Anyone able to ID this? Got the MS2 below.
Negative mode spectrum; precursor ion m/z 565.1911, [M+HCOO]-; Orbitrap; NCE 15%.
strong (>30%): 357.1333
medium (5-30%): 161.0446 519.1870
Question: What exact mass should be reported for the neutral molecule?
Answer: 520.1945
Question: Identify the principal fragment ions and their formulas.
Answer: 519.1870 C26H31O11-; 357.1333 C20H21O6-; 161.0446 C6H9O5-
Question: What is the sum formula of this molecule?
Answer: C26H32O11
Question: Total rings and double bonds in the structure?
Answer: 11
Question: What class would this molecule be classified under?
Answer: Lignans, neolignans and related compounds > Lignan glycosides
Question: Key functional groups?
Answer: phenol, alcohol, methoxy, glycoside, benzene ring
Question: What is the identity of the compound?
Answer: Epipinoresinol-4'-O-|A-D-glucoside
Question: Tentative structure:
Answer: COc1cc(C2OCC3C(c4ccc(OC5OC(CO)C(O)C(O)C5O)c(OC)c4)OCC23)ccc1O
Question: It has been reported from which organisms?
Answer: Cistanche tubulosa, Cistanche phelypaea, Balanophora japonica, Valeriana officinalis and others
